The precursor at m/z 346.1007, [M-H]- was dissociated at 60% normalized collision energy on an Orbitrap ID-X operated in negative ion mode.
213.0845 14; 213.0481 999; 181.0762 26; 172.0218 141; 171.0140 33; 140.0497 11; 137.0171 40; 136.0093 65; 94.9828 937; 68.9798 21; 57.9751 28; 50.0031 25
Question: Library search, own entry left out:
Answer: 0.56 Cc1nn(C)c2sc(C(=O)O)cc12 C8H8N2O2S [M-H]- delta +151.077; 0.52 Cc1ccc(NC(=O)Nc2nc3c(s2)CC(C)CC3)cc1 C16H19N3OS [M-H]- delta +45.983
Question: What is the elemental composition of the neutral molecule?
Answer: C20H17N3OS
Question: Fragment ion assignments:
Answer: 213.0481 C12H9N2S-, 137.0171 C6H5N2S-, 136.0093 C6H4N2S-
Question: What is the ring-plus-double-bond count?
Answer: 14
Question: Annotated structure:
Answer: Cc1ccccc1NC(=O)c1cc2c(C)nn(-c3ccccc3)c2s1
